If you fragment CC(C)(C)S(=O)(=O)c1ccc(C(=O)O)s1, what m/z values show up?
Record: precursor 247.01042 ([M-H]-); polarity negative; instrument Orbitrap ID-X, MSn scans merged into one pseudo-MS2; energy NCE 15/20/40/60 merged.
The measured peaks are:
56.98014   793 C2HS-, 63.96217   136 O2S-, 80.98019   164 C4HS-
81.98804   244 C4H2S-, 82.99583   23 C4H3S-, 97.98295   139 C4H2OS-
121.03273   138 C4H9O2S-, 145.94991   261 C4H2O2S2-, 203.01986   999 C8H11O2S2-
247.00971   31 C9H11O4S2-
